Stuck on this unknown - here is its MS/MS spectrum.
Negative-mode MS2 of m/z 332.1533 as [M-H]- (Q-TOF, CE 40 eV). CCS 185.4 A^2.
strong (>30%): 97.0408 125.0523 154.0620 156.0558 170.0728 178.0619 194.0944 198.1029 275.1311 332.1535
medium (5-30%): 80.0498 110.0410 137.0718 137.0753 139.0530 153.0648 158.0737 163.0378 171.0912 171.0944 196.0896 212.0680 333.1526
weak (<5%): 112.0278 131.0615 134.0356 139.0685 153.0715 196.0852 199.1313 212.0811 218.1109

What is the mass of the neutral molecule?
333.1601
Formula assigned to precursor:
C16H19FN5O2-
Interpreted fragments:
194.0944 C9H12N3O2-; 178.0619 C8H8N3O2-; 170.0728 C10H8N3-; 154.0620 C6H8N3O2-; 125.0523 C6H6FN2-
What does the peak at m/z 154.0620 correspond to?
C6H8N3O2-
What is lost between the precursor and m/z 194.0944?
C7H7FN2
Deduce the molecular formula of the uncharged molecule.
C16H20FN5O2
Degree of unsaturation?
9
Which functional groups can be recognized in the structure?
aniline nitrogen, pyridine, pyrrolidine, pyrimidine, aryl fluoride
Output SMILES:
c1(NC2CCN(c3cc(=O)n(C)c(=O)n3C)C2)ncc(C)cc1F
